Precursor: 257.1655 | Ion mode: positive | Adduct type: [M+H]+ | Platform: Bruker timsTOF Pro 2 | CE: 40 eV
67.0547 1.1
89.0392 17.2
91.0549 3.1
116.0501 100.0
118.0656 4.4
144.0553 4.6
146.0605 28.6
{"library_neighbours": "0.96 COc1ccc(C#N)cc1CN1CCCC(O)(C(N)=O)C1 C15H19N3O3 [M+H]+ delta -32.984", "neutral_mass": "256.1576", "candidate_formulas": "C13H21FN2O2 (-1.9 ppm), C16H20N2O (+2.6 ppm), C14H25O2P (-3.9 ppm), C11H20F4N2 (+7.7 ppm); 10 CHNOPSFCl formulas within 10 ppm", "formula": "C16H20N2O", "precursor_ion": "C16H21N2O+", "groups": "methoxy; tertiary amine; nitrile; benzene ring; pyrrolidine", "smiles": "C1CC1C1CCCN1Cc1ccc(C#N)cc1OC"}
